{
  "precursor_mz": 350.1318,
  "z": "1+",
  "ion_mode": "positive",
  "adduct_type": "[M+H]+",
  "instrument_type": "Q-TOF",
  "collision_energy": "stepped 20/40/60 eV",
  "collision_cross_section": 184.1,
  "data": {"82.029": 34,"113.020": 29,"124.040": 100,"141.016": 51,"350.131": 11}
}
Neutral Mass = 349.1238
Formula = C17H17F2N3O3
Groups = amide, benzene ring, piperazine, aryl fluoride
Smiles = c1(C)noc(C)c1C(=O)N1CCN(C(=O)c2ccc(F)c(F)c2)CC1
